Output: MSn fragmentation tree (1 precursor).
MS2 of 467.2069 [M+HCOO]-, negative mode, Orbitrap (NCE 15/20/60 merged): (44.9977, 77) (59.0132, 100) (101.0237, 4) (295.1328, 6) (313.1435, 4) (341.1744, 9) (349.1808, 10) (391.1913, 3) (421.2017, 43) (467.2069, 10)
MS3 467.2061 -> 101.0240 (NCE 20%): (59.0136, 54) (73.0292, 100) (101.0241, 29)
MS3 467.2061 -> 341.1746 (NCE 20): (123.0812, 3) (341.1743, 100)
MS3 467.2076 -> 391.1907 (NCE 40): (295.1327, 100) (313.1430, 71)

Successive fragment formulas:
C24H32FO8- -(C20H27FO5)-> C4H5O3-
C24H32FO8- -(C3H7FO4)-> C21H25O4-
C24H32FO8- -(C2H4O3)-> C22H28FO5-
1. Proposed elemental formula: C23H31FO6
2. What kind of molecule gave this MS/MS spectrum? Steroids and steroid derivatives / Pregnane steroids
3. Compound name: Fludrocortisone acetate
4. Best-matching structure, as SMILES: CC(=O)OCC(=O)C1(O)CCC2C3CCC4=CC(=O)CCC4(C)C3(F)C(O)CC21C
